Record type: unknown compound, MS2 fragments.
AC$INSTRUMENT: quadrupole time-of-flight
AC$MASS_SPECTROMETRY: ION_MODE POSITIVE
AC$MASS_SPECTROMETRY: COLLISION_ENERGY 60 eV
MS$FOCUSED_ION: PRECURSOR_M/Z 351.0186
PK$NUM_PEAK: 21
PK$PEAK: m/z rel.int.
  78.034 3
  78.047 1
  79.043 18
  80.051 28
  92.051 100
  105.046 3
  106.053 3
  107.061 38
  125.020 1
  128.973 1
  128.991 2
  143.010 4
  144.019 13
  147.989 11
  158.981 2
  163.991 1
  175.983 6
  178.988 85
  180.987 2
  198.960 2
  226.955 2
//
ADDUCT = [M+H]+
NEUTRAL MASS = 350.0104
FRAGMENTS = 144.019 C7H3F3+; 143.010 C7H2F3+; 78.034 C5H4N+
FORMULA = C13H10ClF3N2O2S
RDBE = 8
GROUPS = sulfonamide, benzene ring, pyridine, trifluoromethyl, aryl chloride
SMILES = O=S(=O)(NCc1ccccn1)c1ccc(Cl)cc1C(F)(F)F
